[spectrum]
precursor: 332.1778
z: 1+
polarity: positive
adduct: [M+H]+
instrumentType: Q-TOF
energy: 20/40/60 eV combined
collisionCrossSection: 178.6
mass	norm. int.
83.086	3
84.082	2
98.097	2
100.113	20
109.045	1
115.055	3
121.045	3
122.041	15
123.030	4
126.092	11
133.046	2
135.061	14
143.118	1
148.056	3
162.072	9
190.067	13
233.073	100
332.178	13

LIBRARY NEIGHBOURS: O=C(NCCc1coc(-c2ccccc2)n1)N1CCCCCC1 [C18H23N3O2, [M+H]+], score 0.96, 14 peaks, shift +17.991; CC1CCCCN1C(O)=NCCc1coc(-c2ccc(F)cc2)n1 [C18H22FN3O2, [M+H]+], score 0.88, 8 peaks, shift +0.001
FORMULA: C18H22FN3O2
RDBE: 9
GROUPS: urea, benzene ring, piperidine, aryl fluoride
SMILES: CC1CCCN(C(=O)NCCc2coc(-c3ccc(F)cc3)n2)C1
